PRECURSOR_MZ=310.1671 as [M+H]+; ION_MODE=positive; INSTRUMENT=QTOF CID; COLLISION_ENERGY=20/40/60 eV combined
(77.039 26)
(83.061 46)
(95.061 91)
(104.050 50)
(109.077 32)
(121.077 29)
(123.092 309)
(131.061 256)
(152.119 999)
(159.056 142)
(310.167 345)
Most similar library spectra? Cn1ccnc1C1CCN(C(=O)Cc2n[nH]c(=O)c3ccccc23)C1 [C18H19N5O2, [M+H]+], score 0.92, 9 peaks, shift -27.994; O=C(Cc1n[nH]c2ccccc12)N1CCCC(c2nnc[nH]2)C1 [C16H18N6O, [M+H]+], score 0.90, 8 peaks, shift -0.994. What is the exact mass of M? 309.1590. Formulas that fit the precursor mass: C17H19N5O (+2.8 ppm), C9H23N7O3S (+4.9 ppm), C12H19F4N5 (+7.0 ppm); 21 CHNOPSFCl formulas within 10 ppm. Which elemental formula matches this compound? C17H19N5O. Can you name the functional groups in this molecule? amide, benzene ring, pyrrolidine, imidazole, pyrazole. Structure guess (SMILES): Cn1ccnc1C1CCN(C(=O)Cc2n[nH]c3ccccc23)C1.
